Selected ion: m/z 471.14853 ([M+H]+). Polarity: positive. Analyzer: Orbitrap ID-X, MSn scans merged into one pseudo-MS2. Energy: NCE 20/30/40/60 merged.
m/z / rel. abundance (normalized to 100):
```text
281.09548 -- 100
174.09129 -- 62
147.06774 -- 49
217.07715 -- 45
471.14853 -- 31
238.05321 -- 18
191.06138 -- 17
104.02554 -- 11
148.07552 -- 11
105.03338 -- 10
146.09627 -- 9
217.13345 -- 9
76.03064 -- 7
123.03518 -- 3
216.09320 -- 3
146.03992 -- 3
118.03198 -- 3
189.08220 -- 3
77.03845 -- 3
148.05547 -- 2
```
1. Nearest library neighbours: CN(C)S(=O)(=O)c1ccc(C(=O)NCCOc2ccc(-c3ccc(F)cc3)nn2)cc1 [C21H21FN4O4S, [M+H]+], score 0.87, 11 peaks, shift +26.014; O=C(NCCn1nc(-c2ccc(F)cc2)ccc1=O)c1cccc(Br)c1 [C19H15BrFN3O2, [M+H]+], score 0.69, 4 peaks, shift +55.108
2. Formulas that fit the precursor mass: C14H27Cl2F3N6O4 (-2.2 ppm), C23H23FN4O4S (-2.4 ppm), C23H29ClFO5P (-2.7 ppm), C25H27Cl2F3O (+4.6 ppm), C18H35Cl2F2O3PS (+4.9 ppm); 177 CHNOPSFCl formulas within 5 ppm
3. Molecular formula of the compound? C23H23FN4O4S
4. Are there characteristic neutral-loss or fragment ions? 105.03338 = benzoyl; 77.03845 = phenyl
5. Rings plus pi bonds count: 14
6. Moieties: amide, sulfonamide, benzene ring, pyrrolidine, aryl fluoride
7. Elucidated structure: O=C(NCCn1nc(-c2ccc(F)cc2)ccc1=O)c1ccc(S(=O)(=O)N2CCCC2)cc1
